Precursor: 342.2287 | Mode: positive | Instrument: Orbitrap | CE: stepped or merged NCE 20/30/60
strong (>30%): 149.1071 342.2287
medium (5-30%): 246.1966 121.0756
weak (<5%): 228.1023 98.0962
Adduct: [M+H]+
Candidate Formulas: C15H32FNO6 (+0.2 ppm), C19H27N5O (-0.4 ppm), C19H35NS2 (+1.0 ppm); 9 CHNOPSFCl formulas within 5 ppm
Formula: C19H27N5O
Groups: tertiary amine; piperidine; pyrazole
Smiles: Cn1nc2c(c1CN1CCC(COc3cnccn3)CC1)CCCC2
Name: 2-methyl-3-({4-[(pyrazin-2-yloxy)methyl]piperidin-1-yl}methyl)-4,5,6,7-tetrahydro-2H-indazole
